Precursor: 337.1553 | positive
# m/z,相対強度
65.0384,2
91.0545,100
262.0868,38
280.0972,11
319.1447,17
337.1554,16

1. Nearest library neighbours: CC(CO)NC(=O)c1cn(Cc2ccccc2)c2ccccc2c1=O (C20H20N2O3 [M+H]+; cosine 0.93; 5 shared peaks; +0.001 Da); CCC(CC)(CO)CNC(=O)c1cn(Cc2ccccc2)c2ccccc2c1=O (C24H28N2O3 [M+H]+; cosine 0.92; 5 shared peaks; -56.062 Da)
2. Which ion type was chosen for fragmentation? [M+H]+
3. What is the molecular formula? C20H20N2O3
4. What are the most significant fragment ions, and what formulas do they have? 319.1447 C20H19N2O2+; 262.0868 C17H12NO2+; 91.0545 C7H7+
5. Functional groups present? amide; alcohol; benzene ring; pyridine
6. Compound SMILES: CC(O)CNC(=O)c1cn(Cc2ccccc2)c2ccccc2c1=O
7. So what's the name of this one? 1-benzyl-N-(2-hydroxypropyl)-4-oxo-1,4-dihydroquinoline-3-carboxamide
8. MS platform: Bruker timsTOF Pro 2
9. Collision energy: 20/40/60 eV combined
10. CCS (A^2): 178.3
